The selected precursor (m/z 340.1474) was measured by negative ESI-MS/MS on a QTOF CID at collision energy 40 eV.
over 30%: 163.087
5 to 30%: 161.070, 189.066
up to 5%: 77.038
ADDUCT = [M-H]-
FORMULA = C19H20FN3O2
FRAGMENTS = 189.066 C10H9N2O2-, 163.087 C9H11N2O-, 161.070 C9H9N2O-, 77.038 C6H5-
SMILES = O=C(CNC(=O)NC1CC1c1cccc(F)c1)NCc1ccccc1
